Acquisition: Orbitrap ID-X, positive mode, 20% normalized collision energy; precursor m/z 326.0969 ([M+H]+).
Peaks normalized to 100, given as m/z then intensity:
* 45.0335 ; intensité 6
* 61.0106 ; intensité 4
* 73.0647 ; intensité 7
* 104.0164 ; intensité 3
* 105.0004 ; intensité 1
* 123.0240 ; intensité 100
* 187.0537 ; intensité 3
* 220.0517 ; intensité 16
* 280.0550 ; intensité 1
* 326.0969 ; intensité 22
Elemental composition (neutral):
C14H16FN3O3S
Write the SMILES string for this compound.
CCOCCSc1nnc(CNC(=O)c2ccc(F)cc2)o1
